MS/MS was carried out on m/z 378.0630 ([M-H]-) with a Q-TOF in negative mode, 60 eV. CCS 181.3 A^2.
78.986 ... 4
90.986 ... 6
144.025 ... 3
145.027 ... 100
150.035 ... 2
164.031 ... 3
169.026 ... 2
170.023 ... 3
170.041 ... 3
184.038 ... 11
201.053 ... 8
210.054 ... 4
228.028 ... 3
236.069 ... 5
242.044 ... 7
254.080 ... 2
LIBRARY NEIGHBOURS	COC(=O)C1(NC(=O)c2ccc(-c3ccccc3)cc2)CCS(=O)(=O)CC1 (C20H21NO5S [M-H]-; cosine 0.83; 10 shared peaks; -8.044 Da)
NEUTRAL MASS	379.0701
CANDIDATE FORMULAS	C15H16F3NO5S (+0.4 ppm), C18H18FNO3S2 (-2.5 ppm), C20H14ClN3O3 (-5.5 ppm), C12H14N9O2PS (-6.9 ppm); 151 CHNOPSFCl formulas within 10 ppm
FORMULA	C15H16F3NO5S
FRAGMENTS	242.044 C11H7F3NO2-; 184.038 C9H5F3N-; 145.027 C7H4F3-
SMILES	C1CS(=O)(=O)CCC1(NC(=O)c1ccc(C(F)(F)F)cc1)C(=O)OC
